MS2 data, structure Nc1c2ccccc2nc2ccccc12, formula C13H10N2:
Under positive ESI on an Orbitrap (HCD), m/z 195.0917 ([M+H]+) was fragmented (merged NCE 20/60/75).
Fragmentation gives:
90.034 4
93.057 17
118.053 4
194.084 5 C13H10N2+
195.092 100 C13H11N2+
